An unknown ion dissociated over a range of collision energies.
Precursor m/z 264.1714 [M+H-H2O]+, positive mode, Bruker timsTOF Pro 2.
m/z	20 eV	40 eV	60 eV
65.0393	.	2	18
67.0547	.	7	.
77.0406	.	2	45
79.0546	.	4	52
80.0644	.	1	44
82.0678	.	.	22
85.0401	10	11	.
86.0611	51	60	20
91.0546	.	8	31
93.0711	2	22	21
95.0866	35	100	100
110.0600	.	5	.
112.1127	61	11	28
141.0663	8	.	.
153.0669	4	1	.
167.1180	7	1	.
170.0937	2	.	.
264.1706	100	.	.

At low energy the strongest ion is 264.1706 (C14H22N3O2+), but at high energy 95.0866 (C7H11+) outgrows it.
1. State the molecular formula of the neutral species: C14H23N3O3
2. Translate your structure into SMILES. CCc1onc(C)c1NC(=O)NCC1(O)CCCCC1
